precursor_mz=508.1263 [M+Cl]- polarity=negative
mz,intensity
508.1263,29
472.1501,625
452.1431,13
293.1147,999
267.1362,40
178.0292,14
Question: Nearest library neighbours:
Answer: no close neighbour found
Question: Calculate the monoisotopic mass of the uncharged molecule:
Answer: 473.1587
Question: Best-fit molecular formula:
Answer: C22H19F4N7O
Question: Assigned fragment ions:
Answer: 472.1501 C22H18F4N7O-, 267.1362 C14H15N6-
Question: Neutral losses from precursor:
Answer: ClH (hydrogen chloride) to 472.1501
Question: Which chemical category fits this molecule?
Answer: Organoheterocyclic compounds > Azoles > Pyrazoles
Question: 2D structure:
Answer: CC(C)n1nc(-c2ccc(NC(=O)Nc3cc(C(F)(F)F)ccc3F)cc2)c2c(N)ncnc21
Question: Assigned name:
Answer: AD80
Question: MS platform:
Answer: Orbitrap ID-X
Question: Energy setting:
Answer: NCE 15%
